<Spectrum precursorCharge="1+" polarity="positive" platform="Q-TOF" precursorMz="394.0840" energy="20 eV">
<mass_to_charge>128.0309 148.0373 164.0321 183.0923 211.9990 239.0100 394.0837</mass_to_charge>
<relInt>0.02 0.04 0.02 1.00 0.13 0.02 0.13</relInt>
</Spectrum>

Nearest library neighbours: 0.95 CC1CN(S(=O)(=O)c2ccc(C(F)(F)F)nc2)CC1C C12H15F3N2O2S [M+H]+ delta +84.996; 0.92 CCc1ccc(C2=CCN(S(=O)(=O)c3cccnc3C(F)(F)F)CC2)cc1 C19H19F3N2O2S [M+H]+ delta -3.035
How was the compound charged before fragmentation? [M+H]+
Suggest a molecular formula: C18H14F3N3O2S
Give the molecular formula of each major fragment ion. 211.9990 C6H5F3NO2S+; 148.0373 C6H5F3N+
Identify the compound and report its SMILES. n1cccc(S(=O)(=O)N2CC=C(c3ccc(C#N)cc3)CC2)c1C(F)(F)F
